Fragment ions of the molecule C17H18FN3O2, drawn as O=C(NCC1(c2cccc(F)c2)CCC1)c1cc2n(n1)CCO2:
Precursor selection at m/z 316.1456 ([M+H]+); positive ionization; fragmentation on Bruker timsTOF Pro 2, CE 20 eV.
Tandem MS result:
major [above 30% of base peak]: m/z 137.0350 [C6H5N2O2+] 154.0615 [C6H8N3O2+] 316.1463 [C17H19FN3O2+]
moderate [5-30%]: m/z 109.0453 [C7H6F+] 163.0922 [C11H12F+]
